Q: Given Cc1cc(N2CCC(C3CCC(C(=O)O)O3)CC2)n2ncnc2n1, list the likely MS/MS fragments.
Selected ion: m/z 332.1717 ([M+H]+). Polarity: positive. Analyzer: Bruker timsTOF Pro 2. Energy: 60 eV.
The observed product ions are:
> 30 %	109.0511,150.0777,162.0778,304.1776
5–30 %	69.0333,91.0549,108.0562,109.0641,120.0558,134.0590,135.0663,148.0746,176.0936,188.0948,216.1254,244.1568
